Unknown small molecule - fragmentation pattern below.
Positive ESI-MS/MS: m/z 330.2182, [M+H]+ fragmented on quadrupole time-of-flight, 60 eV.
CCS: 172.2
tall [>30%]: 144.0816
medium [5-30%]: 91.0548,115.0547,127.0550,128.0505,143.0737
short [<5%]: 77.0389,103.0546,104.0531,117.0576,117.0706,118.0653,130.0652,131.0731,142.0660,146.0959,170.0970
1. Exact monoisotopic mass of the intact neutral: 329.2103
2. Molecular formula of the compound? C19H27N3O2
3. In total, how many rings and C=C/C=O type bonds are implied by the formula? 8
4. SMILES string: Cc1cn(CC(=O)N2CCCN(CCOC)CC2)c2ccccc12
5. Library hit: 1-[4-(2-methoxyethyl)-1,4-diazepan-1-yl]-2-(3-methyl-1H-indol-1-yl)ethan-1-one
